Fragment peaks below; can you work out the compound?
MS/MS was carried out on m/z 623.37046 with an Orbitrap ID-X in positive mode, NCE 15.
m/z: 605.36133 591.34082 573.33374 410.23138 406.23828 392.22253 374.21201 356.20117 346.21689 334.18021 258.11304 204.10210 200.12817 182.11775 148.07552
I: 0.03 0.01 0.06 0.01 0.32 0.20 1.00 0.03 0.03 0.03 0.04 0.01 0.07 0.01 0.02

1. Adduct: [M+H]+
2. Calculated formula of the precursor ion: C36H51N2O7+
3. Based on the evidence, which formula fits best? C36H50N2O7
4. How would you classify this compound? Phenylpropanoids and polyketides > Macrolactams
5. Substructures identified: ester, amide, lactam, phenol, alcohol, methoxy, benzene ring
6. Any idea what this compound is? Trienomycin A
7. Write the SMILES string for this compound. COC1C=CC=CC=CCC(OC(=O)C(C)NC(=O)C2CCCCC2)C(C)C(O)C(C)=CCCc2cc(O)cc(c2)NC(=O)C1
